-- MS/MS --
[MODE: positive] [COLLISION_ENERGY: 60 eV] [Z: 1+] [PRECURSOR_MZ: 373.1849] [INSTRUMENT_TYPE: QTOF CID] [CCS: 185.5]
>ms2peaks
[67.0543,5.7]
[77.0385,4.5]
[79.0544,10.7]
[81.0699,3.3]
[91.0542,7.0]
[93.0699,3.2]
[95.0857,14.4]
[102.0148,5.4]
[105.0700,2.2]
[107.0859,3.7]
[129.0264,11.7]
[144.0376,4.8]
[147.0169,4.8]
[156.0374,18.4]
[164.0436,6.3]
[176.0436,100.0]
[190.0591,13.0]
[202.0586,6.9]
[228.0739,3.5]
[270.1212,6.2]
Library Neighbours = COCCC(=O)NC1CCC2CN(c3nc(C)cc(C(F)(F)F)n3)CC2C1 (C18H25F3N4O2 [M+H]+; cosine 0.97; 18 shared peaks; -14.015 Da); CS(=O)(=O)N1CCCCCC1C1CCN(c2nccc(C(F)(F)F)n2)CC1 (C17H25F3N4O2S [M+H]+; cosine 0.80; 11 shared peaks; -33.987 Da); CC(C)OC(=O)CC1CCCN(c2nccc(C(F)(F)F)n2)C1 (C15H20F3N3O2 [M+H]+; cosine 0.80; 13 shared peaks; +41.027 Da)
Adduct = [M+H]+
Candidate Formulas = C17H23F3N4O2 (+0.8 ppm), C20H25FN4S (-2.1 ppm), C10H26FN8O4P (-6.0 ppm), C17H28F4O2S (+8.1 ppm), C16H25FN4O5 (-8.8 ppm); 71 CHNOPSFCl formulas within 10 ppm
Formula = C17H23F3N4O2
Smiles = COCCC(=O)NC1CCC2CN(c3nccc(C(F)(F)F)n3)CC2C1
